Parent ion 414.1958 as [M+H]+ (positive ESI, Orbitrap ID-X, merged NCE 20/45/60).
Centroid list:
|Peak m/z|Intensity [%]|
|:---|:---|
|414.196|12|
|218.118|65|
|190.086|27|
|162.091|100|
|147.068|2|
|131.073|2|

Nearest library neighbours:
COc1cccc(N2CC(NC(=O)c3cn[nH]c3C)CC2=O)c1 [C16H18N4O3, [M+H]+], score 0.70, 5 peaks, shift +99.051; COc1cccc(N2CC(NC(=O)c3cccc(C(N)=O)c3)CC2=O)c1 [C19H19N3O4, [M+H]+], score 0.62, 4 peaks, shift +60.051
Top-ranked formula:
C23H28ClN3O2
Major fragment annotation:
218.118 C13H16NO2+; 190.086 C11H12NO2+; 162.091 C10H12NO+
What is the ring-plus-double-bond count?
11
Groups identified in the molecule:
lactam, methoxy, tertiary amine, aniline nitrogen, benzene ring, piperazine, aryl chloride
Annotation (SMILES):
O(C)c1cccc2c1CCC(=O)N2CCCN1CCN(c2cccc(Cl)c2)CC1
